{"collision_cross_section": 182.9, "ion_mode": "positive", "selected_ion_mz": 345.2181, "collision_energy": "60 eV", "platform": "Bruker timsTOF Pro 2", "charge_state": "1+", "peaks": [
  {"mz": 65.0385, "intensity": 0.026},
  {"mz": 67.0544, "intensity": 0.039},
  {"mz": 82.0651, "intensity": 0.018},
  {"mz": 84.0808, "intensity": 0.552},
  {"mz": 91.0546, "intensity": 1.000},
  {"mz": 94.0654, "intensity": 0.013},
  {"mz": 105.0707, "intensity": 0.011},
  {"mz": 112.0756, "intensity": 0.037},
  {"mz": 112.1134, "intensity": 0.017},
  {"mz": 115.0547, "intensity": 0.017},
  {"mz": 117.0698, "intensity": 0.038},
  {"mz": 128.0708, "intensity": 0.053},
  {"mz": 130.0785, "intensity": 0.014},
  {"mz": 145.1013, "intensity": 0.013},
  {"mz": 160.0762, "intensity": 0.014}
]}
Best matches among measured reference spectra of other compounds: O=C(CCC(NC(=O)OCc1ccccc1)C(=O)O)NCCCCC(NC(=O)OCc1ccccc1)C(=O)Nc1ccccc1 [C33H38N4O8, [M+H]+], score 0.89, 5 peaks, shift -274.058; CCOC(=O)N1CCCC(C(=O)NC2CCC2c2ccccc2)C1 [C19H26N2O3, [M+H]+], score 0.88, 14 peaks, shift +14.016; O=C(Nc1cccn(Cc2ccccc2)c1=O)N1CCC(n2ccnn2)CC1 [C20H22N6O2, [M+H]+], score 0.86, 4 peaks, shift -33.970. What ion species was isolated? [M+H]+. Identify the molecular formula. C20H28N2O3. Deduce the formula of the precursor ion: C20H29N2O3+. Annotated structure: CCOC(=O)N1CCCC(C(=O)NCC2(c3ccccc3)CCC2)C1.
